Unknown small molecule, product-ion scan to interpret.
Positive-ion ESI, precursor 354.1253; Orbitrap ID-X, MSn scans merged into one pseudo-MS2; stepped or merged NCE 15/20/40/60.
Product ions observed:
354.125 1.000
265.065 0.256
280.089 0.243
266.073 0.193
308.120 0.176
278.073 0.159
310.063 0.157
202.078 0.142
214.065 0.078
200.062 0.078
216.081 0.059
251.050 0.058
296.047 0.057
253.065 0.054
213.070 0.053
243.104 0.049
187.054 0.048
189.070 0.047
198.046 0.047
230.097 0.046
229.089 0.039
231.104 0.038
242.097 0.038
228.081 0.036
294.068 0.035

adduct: [M+H]+
formula: C21H20ClNO2
groups: carboxylic acid; benzene ring; pyridine; aryl chloride
smiles: Clc1ccc2nc(C)c(C(CCC)C(=O)O)c(-c3ccccc3)c2c1
name: HIV-1 integrase inhibitor 2
